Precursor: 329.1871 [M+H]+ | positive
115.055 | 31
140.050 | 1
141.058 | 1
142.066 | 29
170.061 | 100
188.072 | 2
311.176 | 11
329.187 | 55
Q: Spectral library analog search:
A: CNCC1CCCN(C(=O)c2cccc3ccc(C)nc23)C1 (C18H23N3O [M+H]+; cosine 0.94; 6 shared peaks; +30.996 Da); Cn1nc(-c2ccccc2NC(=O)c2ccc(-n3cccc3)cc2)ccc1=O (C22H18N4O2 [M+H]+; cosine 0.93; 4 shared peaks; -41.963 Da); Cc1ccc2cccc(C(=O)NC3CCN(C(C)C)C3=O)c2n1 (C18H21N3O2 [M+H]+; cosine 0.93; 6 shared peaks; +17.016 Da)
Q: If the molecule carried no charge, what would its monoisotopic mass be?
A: 328.1787
Q: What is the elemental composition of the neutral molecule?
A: C19H24N2O3
Q: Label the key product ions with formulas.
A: 311.176 C19H23N2O2+; 170.061 C11H8NO+; 142.066 C10H8N+
Q: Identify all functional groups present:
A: amide; methoxy; benzene ring; pyridine; morpholine
Q: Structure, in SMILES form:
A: COCC1CN(C(=O)c2cccc3ccc(C)nc23)CC(C)(C)O1
Q: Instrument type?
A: Bruker timsTOF Pro 2
Q: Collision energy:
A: stepped 20/40/60 eV
